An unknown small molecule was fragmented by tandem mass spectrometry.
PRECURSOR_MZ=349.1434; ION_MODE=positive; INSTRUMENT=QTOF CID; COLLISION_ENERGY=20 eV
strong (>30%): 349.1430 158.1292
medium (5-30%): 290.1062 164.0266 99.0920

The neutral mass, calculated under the [M+H]+ assumption, is 349.1434 - 1.0073 = 348.1361 Da.
81 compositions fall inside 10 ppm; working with C17H21ClN4O2 (+2.4 ppm; RDBE 9).
Observed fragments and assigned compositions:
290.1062 C15H17ClN3O+, loss of C2H5NO
164.0266 C9H7ClN+, loss of C8H15N3O2
158.1292 C7H16N3O+, loss of C10H6ClNO
99.0920 C5H11N2+, loss of C12H11ClN2O2
Candidate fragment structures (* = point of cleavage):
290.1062 *CN1CCN(C(=O)Cc2c[nH]c3ccc(Cl)cc23)CC1
164.0266 *Cc1c[nH]c2ccc(Cl)cc12
158.1292 *N1CCN(CC(=O)NC)CC1
99.0920 *CN1CCN(*)CC1
Assigned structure CNC(=O)CN1CCN(C(=O)Cc2c[nH]c3ccc(Cl)cc23)CC1; molecular formula C17H21ClN4O2.
